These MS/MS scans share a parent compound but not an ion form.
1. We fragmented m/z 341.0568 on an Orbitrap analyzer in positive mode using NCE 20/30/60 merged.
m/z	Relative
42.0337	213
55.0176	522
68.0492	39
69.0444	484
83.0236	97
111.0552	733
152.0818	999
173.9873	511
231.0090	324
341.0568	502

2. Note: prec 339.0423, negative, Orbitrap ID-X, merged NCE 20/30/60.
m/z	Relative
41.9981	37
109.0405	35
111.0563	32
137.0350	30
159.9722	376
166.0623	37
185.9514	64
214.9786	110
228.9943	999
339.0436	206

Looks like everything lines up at 340.0495 from 341.0568 as [M+H]+; 340.0496 from 339.0423 as [M-H]- neutral.
Question: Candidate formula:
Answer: C14H14Cl2N4O2
Question: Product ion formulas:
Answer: from the [M+H]+ precursor, 173.9873 C7H6Cl2N+, 152.0818 C7H10N3O+, 111.0552 C5H7N2O+, 69.0444 C3H5N2+, 55.0176 C3H3O+
Question: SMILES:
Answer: Cc1noc(C2CN(CC(=O)Nc3ccc(Cl)c(Cl)c3)C2)n1
